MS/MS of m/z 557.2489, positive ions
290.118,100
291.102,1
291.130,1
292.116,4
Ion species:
[2M+Na]+
Which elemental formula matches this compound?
C14H21NO2S
Which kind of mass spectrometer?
Bruker timsTOF Pro 2
Collision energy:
20 eV
Collision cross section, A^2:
253.2
